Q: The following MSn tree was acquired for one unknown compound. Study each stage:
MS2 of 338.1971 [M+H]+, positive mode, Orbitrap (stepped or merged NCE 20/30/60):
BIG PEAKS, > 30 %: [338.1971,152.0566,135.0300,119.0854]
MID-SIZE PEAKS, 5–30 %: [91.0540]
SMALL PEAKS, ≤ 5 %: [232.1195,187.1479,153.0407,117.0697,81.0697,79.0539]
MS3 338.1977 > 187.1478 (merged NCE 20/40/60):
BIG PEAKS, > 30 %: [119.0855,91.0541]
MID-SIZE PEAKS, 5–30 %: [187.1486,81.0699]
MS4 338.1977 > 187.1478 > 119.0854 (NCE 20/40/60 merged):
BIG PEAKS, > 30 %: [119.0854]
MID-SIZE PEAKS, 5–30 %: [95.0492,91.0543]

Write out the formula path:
C19H24N5O+ -(C5H5N5O)-> C14H19+ -(C5H8)-> C9H11+
Question: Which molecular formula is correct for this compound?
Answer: C19H23N5O
Question: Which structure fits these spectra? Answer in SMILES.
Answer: Cc1ccc(C2(CNc3nc4[nH]ncc4c(=O)[nH]3)CCCC2)c(C)c1
